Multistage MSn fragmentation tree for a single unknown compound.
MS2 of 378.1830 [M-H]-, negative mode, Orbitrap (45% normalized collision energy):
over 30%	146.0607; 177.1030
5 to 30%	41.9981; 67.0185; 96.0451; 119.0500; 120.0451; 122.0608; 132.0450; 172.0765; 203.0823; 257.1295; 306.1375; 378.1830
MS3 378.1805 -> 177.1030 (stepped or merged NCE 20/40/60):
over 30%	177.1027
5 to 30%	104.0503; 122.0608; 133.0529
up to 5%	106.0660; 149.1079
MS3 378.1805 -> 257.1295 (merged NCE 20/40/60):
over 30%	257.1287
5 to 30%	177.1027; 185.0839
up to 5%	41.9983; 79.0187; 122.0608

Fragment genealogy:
C22H24N3O3- -(C12H11NO2)-> C10H13N2O-
C22H24N3O3- -(C7H7NO)-> C15H17N2O2-
{"formula": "C22H25N3O3", "smiles": "CN(C)C(=O)Cc1ccc(NC(=O)C2CCCN2C(=O)c2ccccc2)cc1"}
